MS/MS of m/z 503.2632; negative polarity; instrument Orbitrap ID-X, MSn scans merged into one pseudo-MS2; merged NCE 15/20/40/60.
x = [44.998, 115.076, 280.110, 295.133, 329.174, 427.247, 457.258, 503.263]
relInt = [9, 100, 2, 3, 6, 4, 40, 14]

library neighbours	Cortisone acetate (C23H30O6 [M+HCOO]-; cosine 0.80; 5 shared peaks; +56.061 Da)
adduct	[M+HCOO]-
formula	C27H38O6
class	Steroids and steroid derivatives / Pregnane steroids
smiles	CC(C)(C)CC(=O)OCC(=O)C1(O)CCC2C3CCC4=CC(=O)C=CC4(C)C3C(O)CC21C
name	prednisolone tebutate
